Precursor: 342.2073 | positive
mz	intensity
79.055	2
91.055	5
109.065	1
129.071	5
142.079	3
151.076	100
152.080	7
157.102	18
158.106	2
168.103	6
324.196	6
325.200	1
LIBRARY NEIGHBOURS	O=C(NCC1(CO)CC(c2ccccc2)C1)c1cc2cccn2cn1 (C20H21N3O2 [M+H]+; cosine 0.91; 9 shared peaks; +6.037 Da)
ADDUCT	[M+H]+
CANDIDATE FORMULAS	C14H33ClN3O2P (+0.4 ppm), C14H27N7OS (+0.7 ppm), C21H27NO3 (+2.7 ppm), C14H24FN7O2 (+7.2 ppm), C19H26F3NO (+9.9 ppm); 30 CHNOPSFCl formulas within 10 ppm
FORMULA	C21H27NO3
SMILES	Cc1oc(C(C)C)cc1C(=O)NCC1(O)C2C3CC4C5C3CC2C5C41
INSTRUMENT	Bruker timsTOF Pro 2
COLLISION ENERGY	40 eV
CCS	188.6
